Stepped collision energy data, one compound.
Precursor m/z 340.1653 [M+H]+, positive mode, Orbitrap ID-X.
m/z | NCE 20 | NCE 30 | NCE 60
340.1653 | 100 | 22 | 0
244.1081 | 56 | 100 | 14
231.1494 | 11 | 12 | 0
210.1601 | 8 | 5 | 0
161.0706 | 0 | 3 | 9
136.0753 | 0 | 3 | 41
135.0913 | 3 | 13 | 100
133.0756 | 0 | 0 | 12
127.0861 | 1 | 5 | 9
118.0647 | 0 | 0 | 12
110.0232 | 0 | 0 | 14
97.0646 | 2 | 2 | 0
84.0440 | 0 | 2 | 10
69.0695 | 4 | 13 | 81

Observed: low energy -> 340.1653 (C19H22N3O3+) base peak; high energy -> 135.0913 (C8H11N2+) base peak.
Formula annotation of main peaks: 244.1081 C13H14N3O2+; 231.1494 C14H19N2O+; 136.0753 C8H10NO+; 135.0913 C8H11N2+; 133.0756 C8H9N2+; 118.0647 C8H8N+; 110.0232 C5H4NO2+; 84.0440 C4H6NO+
What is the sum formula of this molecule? C19H21N3O3
Annotated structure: N1(C(=O)C2CCCC2)CCc2ccc(NC(=O)c3cnoc3C)cc21
